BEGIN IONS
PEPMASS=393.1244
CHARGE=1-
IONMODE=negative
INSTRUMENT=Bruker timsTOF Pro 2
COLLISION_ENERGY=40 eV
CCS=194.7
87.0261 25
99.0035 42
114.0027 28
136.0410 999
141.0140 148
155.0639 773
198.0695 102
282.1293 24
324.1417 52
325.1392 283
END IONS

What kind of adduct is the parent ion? [M+HCOO]-
Assigned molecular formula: C16H20N4O3S
What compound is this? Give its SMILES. CCc1nc(C(C)NC(=O)NCCc2ccc([N+](=O)[O-])cc2)cs1
